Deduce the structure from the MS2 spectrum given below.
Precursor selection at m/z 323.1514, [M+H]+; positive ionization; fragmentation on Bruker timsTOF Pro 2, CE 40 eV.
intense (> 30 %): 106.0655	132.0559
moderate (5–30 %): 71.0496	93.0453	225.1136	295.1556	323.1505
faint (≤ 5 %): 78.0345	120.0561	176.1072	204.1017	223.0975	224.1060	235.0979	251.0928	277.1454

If [M+H]+ is correct, the neutral compound is 323.1514 - 1.0073 = 322.1441 Da.
Candidates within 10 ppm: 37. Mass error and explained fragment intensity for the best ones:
C16H23N2O3P -1.6 ppm, 99%
C17H23ClN2O2 -2.1 ppm, 99%
C18H18N4O2 +3.6 ppm, 100%
C13H24FN2O4P -5.1 ppm, 95%
C11H15FN10O +8.4 ppm, 99%
Parsimony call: C18H18N4O2 (+3.6 ppm, RDBE 12) beats C16H23N2O3P, which covers the fragments equally but needs more heteroatom kinds.
The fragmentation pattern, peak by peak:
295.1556 C17H19N4O+, loss of carbon monoxide (CO)
225.1136 C13H13N4+, loss of C5H6O2
132.0559 C7H6N3+, loss of C11H13NO2
106.0655 C7H8N+, loss of C11H11N3O2
71.0496 C4H7O+, loss of C14H12N4O
Assign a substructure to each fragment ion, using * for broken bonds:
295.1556 *CCC(*)C(=O)Nc1ccc(Cc2nnc3ccccn23)cc1
225.1136 *Nc1ccc(Cc2nnc3ccccn23)cc1
132.0559 *Cc1nnc2ccccn12
106.0655 *Cc1ccc(N*)cc1
The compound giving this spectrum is N-[4-({[1,2,4]triazolo[4,3-a]pyridin-3-yl}methyl)phenyl]oxolane-2-carboxamide, C18H18N4O2, SMILES O=C(Nc1ccc(Cc2nnc3ccccn23)cc1)C1CCCO1.
